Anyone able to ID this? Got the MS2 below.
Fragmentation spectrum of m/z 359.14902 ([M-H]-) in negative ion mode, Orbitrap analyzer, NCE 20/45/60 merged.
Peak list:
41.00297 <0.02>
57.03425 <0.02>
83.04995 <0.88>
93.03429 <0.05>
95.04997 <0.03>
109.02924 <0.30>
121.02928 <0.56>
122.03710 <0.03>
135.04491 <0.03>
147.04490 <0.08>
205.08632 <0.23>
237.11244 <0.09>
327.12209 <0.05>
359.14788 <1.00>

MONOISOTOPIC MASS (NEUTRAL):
360.1573
Formula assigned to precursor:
C20H23O6-
Major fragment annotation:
237.11244 C13H17O4-, 205.08632 C12H13O3-, 121.02928 C7H5O2-, 109.02924 C6H5O2-, 83.04995 C5H7O-
What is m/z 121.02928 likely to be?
C7H5O2-
Which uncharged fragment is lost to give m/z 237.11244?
C7H6O2
Molecular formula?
C20H24O6
Equivalents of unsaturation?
9
Chemotaxonomic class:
Linear diarylheptanoids
Functional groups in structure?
ketone, phenol, methoxy, benzene ring
Compound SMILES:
C(Cc1ccc(O)c(O)c1)C(=O)CCC(Cc1ccc(O)c(O)c1)OC
